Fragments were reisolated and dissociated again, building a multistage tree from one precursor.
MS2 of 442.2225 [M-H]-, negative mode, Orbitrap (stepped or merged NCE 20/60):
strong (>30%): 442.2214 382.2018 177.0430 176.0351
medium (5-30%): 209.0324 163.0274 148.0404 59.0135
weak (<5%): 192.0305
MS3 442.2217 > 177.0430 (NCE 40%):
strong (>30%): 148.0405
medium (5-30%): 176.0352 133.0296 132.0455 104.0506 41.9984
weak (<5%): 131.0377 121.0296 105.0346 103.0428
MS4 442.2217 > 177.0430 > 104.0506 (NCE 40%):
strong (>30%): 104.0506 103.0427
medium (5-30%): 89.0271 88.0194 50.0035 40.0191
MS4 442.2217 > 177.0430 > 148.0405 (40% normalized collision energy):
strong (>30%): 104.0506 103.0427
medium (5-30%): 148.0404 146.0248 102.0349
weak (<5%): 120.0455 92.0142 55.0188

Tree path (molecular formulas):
C25H32NO6- -(C16H25O3)-> C9H7NO3- -(C2HO3)-> C7H6N-
C25H32NO6- -(C16H25O3)-> C9H7NO3- -(CHO)-> C8H6NO2-
formula	C25H33NO6
class	Organoheterocyclic compounds > Isoindoles and derivatives > Isoindoles
smiles	CC(=O)OC1C(O)CC2(C)C(CCC(C)C23Cc2c(O)cc4c(c2O3)CNC4=O)C1(C)C
name	Chartarlactam K
